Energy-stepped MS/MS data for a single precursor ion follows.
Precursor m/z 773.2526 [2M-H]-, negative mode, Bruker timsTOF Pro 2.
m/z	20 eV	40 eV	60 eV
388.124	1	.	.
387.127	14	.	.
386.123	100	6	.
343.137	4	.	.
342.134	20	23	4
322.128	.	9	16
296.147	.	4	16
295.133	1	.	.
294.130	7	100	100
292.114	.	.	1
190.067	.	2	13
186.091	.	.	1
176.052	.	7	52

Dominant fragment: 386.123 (C21H21FNO3S-) at low energy, 294.130 (C19H17FNO-) at high energy.
{"fragments": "386.123 C21H21FNO3S-; 342.134 C20H21FNOS-; 294.130 C19H17FNO-; 190.067 C11H9FNO-; 176.052 C10H7FNO-", "formula": "C21H22FNO3S", "name": "1-{4-fluoro-3-[(methylsulfanyl)methyl]benzoyl}-4-phenylpiperidine-4-carboxylic acid", "smiles": "CSCc1cc(C(=O)N2CCC(C(=O)O)(c3ccccc3)CC2)ccc1F"}
